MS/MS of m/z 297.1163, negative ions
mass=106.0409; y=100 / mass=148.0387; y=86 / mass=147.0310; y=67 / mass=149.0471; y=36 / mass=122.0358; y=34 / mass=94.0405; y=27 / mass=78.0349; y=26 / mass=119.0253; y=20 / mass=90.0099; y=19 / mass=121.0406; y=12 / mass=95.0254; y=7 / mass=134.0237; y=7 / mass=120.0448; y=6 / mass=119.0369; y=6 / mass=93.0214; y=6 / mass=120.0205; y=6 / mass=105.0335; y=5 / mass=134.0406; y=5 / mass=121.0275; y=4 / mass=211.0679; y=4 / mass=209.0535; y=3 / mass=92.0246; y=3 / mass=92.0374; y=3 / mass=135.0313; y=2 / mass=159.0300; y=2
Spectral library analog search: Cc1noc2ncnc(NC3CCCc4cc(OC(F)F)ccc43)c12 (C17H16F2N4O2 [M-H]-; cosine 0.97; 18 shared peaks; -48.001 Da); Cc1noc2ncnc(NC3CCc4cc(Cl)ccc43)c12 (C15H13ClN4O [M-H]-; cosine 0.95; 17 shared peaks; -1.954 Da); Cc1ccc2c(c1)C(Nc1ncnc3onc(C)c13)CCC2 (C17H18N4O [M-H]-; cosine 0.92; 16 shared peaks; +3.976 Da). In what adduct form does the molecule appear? [M-H]-. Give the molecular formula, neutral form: C16H15FN4O. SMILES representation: c12ncnc(NC3CCCc4cc(F)ccc43)c1c(C)no2. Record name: N-(6-fluoro-1,2,3,4-tetrahydronaphthalen-1-yl)-3-methyl-[1,2]oxazolo[5,4-d]pyrimidin-4-amine. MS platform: Bruker timsTOF Pro 2. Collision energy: 60 eV. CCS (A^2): 169.2.
